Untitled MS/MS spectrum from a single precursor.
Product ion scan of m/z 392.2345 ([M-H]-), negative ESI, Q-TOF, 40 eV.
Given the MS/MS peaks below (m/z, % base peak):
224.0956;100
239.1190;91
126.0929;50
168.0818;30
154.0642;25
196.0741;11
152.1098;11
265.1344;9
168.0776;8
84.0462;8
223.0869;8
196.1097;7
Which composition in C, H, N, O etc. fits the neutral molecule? C24H31N3O2. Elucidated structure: CC(CC(=O)NC(C)c1ccc(-c2ccncc2)cc1)NC(=O)C1CCCCC1. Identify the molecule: 3-(cyclohexylformamido)-N-{1-[4-(pyridin-4-yl)phenyl]ethyl}butanamide.
